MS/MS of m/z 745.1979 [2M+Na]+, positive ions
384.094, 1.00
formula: C18H14F3N3O2
precursor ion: C36H28F6N6NaO4+
instrument: Bruker timsTOF Pro 2
collision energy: 40 eV
ccs: 264.6
